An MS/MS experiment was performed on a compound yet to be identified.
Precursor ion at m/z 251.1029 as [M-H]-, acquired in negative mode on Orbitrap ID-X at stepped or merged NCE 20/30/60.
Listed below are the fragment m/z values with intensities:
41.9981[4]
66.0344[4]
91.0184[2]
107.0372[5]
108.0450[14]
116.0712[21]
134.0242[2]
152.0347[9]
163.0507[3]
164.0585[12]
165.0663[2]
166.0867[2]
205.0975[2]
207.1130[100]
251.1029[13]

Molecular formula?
C12H16N2O4
Top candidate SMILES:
CCCN(CC(=O)O)C(=O)c1ccc(C)[nH]c1=O
Proposed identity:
2-[1-(6-methyl-2-oxo-1,2-dihydropyridin-3-yl)-N-propylformamido]acetic acid
